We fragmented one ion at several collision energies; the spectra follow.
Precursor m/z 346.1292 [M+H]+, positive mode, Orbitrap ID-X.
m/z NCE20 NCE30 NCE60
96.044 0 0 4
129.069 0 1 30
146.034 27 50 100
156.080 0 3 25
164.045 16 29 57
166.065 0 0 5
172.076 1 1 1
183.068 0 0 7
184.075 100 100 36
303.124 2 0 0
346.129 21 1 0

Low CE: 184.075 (C12H10NO+) most intense. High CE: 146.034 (C7H4N3O+) most intense.
From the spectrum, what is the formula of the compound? C19H15N5O2. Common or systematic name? N-[(2-PHENOXYPYRIDIN-3-YL)METHYL]PYRAZOLO[1,5-A]PYRIMIDINE-3-CARBOXAMIDE. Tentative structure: O=C(NCc1cccnc1Oc1ccccc1)c1cnn2cccnc12.
